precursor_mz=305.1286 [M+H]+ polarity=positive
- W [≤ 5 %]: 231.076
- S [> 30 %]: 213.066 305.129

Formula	C19H16N2O2
Groups	ketone; benzene ring; pyrazole
Smiles	c1(C(=O)c2ccc(C)cc2)cn(-c2ccccc2)nc1C(C)=O
Instrument	Orbitrap ID-X
Collision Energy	NCE 20%
